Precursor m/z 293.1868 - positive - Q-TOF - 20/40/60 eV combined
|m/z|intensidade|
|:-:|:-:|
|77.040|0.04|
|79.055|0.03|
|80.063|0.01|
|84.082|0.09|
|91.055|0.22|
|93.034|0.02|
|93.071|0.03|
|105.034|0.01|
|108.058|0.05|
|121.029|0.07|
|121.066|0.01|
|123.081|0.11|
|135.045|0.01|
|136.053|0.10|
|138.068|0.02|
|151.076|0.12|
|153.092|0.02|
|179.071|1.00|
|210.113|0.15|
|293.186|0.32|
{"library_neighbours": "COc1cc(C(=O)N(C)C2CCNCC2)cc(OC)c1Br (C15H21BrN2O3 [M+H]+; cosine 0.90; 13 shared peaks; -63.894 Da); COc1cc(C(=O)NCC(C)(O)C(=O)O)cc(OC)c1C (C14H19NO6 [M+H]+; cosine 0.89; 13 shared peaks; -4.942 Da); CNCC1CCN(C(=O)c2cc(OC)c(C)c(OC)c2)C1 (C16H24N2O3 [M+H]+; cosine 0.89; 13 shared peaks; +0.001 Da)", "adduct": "[M+H]+", "neutral_mass": "292.1787", "formula": "C16H24N2O3", "precursor_ion": "C16H25N2O3+", "smiles": "COc1cc(C(=O)N(C)C2CCNCC2)cc(OC)c1C"}
